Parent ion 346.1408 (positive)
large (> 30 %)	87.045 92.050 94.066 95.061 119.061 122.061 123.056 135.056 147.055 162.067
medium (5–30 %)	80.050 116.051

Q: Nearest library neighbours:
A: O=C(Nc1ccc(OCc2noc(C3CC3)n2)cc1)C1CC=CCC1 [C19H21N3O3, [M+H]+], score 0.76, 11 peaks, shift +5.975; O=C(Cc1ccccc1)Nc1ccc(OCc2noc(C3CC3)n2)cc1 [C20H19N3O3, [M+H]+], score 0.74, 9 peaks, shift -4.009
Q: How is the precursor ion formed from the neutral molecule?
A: [M+H]+
Q: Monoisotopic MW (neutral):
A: 345.1325
Q: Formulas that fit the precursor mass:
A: C18H23N3S2 (+0.5 ppm), C20H18F3NO (-1.5 ppm), C17H19N3O5 (+3.1 ppm), C14H23ClF3NO3 (+4.8 ppm), C10H16FN9O4 (+7.5 ppm); 61 CHNOPSFCl formulas within 10 ppm
Q: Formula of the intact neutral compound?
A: C17H19N3O5
Q: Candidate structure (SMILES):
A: O=C(Nc1ccc(OCc2noc(C3CC3)n2)cc1)C1COCCO1
Q: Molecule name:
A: N-{4-[(5-cyclopropyl-1,2,4-oxadiazol-3-yl)methoxy]phenyl}-1,4-dioxane-2-carboxamide
Q: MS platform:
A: Bruker timsTOF Pro 2
Q: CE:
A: 60 eV
Q: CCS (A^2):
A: 183.7
